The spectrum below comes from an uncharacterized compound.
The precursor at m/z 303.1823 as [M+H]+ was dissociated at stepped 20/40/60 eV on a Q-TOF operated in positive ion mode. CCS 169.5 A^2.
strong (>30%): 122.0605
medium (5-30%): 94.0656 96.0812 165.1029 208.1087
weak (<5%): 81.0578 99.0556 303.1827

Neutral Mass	302.1743
Precursor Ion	C16H23N4O2+
Fragments	208.1087 C10H14N3O2+; 122.0605 C7H8NO+; 96.0812 C6H10N+
Formula	C16H22N4O2
Rdbe	8
Groups	amide
Smiles	Cc1nnc(CC2CCC(NC(=O)c3ccc(C)n3C)C2)o1
